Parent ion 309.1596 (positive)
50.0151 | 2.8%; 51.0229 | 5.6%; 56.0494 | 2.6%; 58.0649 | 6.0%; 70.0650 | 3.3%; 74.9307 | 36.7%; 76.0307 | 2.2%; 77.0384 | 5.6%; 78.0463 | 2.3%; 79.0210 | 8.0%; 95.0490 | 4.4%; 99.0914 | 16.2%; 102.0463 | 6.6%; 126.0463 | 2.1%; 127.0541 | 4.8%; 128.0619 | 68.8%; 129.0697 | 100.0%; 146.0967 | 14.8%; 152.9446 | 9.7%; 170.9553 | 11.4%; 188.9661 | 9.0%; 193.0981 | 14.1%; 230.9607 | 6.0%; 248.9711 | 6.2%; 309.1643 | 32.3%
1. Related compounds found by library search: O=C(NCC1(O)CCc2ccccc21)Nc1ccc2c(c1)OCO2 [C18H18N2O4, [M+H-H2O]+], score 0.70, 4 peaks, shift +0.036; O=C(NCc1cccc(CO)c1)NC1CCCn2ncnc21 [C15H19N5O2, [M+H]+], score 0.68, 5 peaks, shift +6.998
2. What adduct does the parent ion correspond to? [M+H-H2O]+
3. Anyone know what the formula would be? C19H22N2O3
4. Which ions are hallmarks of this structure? 77.0384 = phenyl
5. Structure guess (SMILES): CCOc1ccc(NC(=O)NCC2(O)Cc3ccccc3C2)cc1
6. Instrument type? Orbitrap ID-X, MSn scans merged into one pseudo-MS2
7. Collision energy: stepped or merged NCE 20/30/40/60
